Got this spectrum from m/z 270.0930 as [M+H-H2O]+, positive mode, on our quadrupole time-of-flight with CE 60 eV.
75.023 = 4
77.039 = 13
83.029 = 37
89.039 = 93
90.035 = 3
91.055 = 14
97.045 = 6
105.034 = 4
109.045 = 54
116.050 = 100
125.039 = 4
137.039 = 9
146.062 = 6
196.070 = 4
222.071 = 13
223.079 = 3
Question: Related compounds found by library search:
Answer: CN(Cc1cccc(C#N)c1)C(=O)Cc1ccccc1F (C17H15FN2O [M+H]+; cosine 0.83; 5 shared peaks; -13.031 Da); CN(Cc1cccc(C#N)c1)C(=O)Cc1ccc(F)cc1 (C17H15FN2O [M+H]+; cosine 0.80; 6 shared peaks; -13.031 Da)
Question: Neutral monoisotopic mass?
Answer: 287.0958
Question: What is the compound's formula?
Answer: C16H14FNO3
Question: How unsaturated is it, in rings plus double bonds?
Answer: 10
Question: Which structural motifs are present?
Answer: alcohol; nitrile; benzene ring; aryl fluoride
Question: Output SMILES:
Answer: N#Cc1ccccc1COc1c(CO)cc(F)cc1CO
